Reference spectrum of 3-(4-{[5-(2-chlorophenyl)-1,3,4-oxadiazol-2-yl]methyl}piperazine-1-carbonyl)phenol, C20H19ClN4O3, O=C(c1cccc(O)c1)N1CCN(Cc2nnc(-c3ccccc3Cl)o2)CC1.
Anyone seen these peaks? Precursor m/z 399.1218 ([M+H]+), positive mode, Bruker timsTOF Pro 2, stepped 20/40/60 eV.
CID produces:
# Major
121.0287 [C7H5O2+]	219.1135 [C12H15N2O2+]
# Moderate
93.0337 [C6H5O+]	164.0711 [C9H10NO2+]	399.1230 [C20H20ClN4O3+]
# Minor
190.0865 [C11H12NO2+]
CCS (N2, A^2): 201.0
